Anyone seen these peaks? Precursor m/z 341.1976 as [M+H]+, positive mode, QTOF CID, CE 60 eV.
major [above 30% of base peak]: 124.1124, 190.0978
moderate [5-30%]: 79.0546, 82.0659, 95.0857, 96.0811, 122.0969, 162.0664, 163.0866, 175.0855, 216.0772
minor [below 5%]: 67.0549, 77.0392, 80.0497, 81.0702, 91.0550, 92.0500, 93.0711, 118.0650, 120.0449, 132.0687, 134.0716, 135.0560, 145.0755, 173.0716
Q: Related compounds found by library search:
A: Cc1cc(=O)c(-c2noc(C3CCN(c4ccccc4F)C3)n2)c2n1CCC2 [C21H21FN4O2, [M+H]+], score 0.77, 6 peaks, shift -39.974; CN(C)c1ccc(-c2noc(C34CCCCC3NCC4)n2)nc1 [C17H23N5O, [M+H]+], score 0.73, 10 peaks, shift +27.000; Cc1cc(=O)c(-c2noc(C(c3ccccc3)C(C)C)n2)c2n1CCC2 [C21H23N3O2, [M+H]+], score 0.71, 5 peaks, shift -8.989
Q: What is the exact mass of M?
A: 340.1899
Q: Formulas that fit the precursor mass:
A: C19H24N4O2 (+1.2 ppm), C14H27F3N4S (-1.6 ppm), C14H30FN2O4P (-7.1 ppm), C12H29FN6S2 (+7.1 ppm); 38 CHNOPSFCl formulas within 10 ppm
Q: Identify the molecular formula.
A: C19H24N4O2
Q: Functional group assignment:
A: secondary amine, pyridine, pyrrolidine
Q: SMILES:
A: Cc1cc(=O)c(-c2noc(C34CCCCC3NCC4)n2)c2n1CCC2
